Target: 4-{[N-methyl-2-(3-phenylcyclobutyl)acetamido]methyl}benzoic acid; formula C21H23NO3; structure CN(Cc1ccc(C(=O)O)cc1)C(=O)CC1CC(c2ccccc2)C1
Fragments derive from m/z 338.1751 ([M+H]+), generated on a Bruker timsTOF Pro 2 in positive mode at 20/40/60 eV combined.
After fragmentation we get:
Mass	I(rel)	Ion
77.0390	16.0	C6H5+
79.0547	5.5	C6H7+
91.0547	12.9	C7H7+
103.0547	3.4	C8H7+
105.0705	29.3	C8H9+
107.0496	81.2	C7H7O+
131.0860	8.6	C10H11+
135.0447	100.0	C8H7O2+
166.0858	4.1	C9H12NO2+
234.1131	6.3	C13H16NO3+
260.1287	6.5	C15H18NO3+
338.1761	90.5	C21H24NO3+
